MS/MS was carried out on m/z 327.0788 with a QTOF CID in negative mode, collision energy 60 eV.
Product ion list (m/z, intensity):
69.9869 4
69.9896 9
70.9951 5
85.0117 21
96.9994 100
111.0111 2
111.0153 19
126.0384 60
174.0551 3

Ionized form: [M-H]-
If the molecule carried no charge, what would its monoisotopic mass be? 328.0857
State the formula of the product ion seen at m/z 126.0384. C6H8NS-
What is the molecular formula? C15H15F3N2OS
Double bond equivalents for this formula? 8
Proposed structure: CCc1csc(CC(=O)Nc2ccc(C)c(C(F)(F)F)c2)n1
